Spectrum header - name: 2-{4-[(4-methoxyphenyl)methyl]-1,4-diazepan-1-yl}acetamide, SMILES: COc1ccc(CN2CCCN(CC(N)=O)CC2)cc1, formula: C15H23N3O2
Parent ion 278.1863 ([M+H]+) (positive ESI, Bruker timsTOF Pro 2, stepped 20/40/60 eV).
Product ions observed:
strong (>30%): 121.0652 [C8H9O+]
medium (5-30%): 278.1869 [C15H24N3O2+] 77.0389 [C6H5+] 78.0465 [C6H6+] 91.0545 [C7H7+]
